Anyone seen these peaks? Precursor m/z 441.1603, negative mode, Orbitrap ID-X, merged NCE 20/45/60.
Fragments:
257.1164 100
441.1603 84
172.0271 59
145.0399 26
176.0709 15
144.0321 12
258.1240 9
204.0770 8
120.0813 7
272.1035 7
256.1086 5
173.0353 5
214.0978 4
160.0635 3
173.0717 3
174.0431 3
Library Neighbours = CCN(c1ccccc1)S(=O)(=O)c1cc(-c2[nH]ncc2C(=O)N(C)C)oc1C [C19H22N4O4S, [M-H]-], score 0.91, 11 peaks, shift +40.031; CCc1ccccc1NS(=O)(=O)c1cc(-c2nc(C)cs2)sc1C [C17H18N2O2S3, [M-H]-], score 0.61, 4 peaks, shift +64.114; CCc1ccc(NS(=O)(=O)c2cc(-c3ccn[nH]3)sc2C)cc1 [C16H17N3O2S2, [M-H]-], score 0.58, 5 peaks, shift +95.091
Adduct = [M-H]-
Candidate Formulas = C22H26N4O4S (+0.2 ppm), C17H29F2N2O7P (-1.1 ppm), C17H33Cl2N4O3P (+1.9 ppm), C15H20F6N8O (+2.6 ppm), C28H21F3N2 (+4.3 ppm); 108 CHNOPSFCl formulas within 5 ppm
Formula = C22H26N4O4S
Rdbe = 12
Smiles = Cc1ccc(N(C)S(=O)(=O)c2cc(-c3[nH]ncc3C(=O)N3CCCCC3)oc2C)cc1
Name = N,2-DIMETHYL-N-(4-METHYLPHENYL)-5-[4-(PIPERIDINE-1-CARBONYL)-1H-PYRAZOL-5-YL]FURAN-3-SULFONAMIDE
